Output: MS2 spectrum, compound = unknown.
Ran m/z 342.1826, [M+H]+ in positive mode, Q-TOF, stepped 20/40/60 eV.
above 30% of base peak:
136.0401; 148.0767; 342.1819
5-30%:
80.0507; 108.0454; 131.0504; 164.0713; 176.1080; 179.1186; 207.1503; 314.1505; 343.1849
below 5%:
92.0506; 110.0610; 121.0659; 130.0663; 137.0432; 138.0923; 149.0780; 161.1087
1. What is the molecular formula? C19H23N3O3
2. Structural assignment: CCOc1nc(C)ccc1C(=O)N(C)C1CCOC1c1cccnc1
3. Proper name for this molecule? 2-ethoxy-N,6-dimethyl-N-[(2R,3S)-2-(pyridin-3-yl)oxolan-3-yl]pyridine-3-carboxamide
